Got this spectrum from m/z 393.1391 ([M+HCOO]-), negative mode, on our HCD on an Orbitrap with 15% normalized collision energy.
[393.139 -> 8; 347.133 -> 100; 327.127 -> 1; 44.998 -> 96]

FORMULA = C14H19F3N4O3
NEUTRAL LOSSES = CH2O2 (formic acid from the adduct) to 347.133
SMILES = CC1CN(C(=O)NCc2ccc(C(N)=O)o2)CCN1CC(F)(F)F
